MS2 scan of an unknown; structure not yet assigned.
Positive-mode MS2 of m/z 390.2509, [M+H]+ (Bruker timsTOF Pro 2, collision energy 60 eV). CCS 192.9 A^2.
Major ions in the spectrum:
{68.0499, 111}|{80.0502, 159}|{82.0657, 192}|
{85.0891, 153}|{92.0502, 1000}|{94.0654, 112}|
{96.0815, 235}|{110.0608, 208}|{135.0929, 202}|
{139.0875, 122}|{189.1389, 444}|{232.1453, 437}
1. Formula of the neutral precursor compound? C20H31N5O3
2. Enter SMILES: CNC(=O)CC1CN(C(=O)NCC2CCN(Cc3ccncc3)CC2)CC1O
